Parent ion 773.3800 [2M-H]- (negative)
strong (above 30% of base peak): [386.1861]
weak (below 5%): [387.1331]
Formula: C24H25N3O2
Instrument: Bruker timsTOF Pro 2
Collision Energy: 20 eV
Ccs: 272.8
